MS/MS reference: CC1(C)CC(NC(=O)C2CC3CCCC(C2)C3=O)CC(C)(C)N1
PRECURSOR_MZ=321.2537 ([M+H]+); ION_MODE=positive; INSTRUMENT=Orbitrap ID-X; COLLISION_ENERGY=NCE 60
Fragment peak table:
strong (>30%): 58.065 84.080
medium (5-30%): 57.070 67.054 81.070 95.085 109.101 123.116
